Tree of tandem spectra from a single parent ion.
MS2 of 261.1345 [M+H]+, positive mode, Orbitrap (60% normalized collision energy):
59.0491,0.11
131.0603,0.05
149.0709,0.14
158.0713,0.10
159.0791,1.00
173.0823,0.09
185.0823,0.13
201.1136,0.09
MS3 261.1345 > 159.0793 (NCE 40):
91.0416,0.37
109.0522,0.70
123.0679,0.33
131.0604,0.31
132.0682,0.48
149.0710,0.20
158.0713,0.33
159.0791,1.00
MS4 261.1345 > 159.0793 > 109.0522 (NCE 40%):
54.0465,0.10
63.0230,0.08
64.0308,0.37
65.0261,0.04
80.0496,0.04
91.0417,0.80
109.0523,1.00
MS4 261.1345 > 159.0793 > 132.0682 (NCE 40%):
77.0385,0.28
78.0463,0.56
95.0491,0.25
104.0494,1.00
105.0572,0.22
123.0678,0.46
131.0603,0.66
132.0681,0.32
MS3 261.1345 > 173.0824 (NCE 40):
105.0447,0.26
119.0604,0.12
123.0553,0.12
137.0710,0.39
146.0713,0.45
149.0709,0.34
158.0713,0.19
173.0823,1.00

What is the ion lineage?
C13H17N4O2+ -(C4H8NO2)-> C9H9N3+ -(CHN)-> C8H8N2+
C13H17N4O2+ -(C4H8O2)-> C9H9N4+
FORMULA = C13H16N4O2
SMILES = COC(C)C(=O)NCc1ccnc(-n2ccnc2)c1
